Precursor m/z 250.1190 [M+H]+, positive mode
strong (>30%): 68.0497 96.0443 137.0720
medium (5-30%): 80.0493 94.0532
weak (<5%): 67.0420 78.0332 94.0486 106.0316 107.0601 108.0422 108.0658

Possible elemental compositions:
C12H15N3O3 (+1.5 ppm), C9H16FN3O4 (-3.1 ppm), C11H20ClNO3 (-5.8 ppm), C12H18ClF2N (+8.6 ppm); 10 CHNOPSFCl formulas within 10 ppm
Which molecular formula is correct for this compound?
C12H15N3O3
Elemental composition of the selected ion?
C12H16N3O3+
Connectivity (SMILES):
COc1ncnc2c1CN(C1CCOC1=O)CC2
Which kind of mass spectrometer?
Bruker timsTOF Pro 2
Collision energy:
60 eV
Collision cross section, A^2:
151.3
